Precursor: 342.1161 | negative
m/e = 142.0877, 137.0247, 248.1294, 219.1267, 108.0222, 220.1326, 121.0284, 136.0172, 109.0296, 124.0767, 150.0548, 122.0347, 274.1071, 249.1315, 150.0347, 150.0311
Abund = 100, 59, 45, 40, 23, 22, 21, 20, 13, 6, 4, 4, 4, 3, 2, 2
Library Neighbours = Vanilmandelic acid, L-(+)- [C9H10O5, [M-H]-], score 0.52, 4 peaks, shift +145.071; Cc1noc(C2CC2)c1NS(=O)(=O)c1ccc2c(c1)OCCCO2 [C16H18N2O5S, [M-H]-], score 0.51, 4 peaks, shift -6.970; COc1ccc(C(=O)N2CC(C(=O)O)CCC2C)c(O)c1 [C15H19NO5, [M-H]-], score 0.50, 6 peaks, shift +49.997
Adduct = [M-H]-
Formula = C16H19F2NO5
Fragments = 248.1294 C14H18NO3-, 142.0877 C7H12NO2-, 137.0247 C7H5O3-
Smiles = C1Oc2cc(CN3CC(C)CC(C(=O)O)C3)c(OC(F)F)cc2O1
Instrument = Bruker timsTOF Pro 2
Collision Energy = 40 eV
Ccs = 179.8
